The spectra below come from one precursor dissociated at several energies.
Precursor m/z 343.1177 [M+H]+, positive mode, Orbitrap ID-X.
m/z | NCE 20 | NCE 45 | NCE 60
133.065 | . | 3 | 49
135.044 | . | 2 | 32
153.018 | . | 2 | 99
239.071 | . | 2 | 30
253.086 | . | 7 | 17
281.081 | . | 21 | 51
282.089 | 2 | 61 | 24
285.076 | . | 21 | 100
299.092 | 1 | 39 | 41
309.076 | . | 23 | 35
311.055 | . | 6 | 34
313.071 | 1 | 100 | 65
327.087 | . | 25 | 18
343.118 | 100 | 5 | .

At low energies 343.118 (C19H19O6+) dominates the spectrum; 285.076 (C16H13O5+) does so at high energies.
fragments: 327.087 C18H15O6+; 313.071 C17H13O6+; 309.076 C18H13O5+; 299.092 C17H15O5+; 285.076 C16H13O5+; 282.089 C17H14O4+; 281.081 C17H13O4+; 253.086 C16H13O3+
formula: C19H18O6
class: O-methylated flavonoids
smiles: COc1ccc(-c2cc(=O)c3c(OC)c(OC)c(OC)cc3o2)cc1
name: Scutellarein tetramethyl ether
